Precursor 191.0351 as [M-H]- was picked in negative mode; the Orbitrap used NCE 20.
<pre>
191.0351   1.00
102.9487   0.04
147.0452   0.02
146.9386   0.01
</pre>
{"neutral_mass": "192.0423", "candidate_formulas": "C10H8O4 (+0.6 ppm), C8H10F2OS (+1.7 ppm)", "formula": "C10H8O4", "precursor_ion": "C10H7O4-", "class": "Phenylpropanoids and polyketides / Coumarins and derivatives", "smiles": "Cc1cc(=O)oc2c(O)c(O)ccc12", "name": "4-Methyldaphnetin"}
